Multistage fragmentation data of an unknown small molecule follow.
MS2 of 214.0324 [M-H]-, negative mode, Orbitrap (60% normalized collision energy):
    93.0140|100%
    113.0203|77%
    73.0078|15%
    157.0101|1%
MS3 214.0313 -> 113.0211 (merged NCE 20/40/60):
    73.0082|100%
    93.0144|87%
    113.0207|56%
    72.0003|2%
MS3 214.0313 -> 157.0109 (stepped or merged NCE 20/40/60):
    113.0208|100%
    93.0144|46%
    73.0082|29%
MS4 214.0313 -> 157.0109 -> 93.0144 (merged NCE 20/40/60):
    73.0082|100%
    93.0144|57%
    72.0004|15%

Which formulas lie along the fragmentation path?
C9H6F2NO3- -(C3H3NO3)-> C6H3F2-
C9H6F2NO3- -(C2H3NO)-> C7H3F2O2- -(CHFO2)-> C6H2F-
Formula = C9H7F2NO3
Smiles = O=C(O)CNC(=O)c1ccc(F)c(F)c1
